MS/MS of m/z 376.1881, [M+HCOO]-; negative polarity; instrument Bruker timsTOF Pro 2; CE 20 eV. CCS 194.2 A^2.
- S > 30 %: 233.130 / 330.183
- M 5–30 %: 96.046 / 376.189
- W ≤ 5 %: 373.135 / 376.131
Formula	C18H25N3O3
Neutral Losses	CH2O2 (formic acid from the adduct) to 330.183
Rdbe	8
Smiles	COc1ccc(C2(CNC(=O)NC3CC(=O)N(C)C3)CCC2)cc1
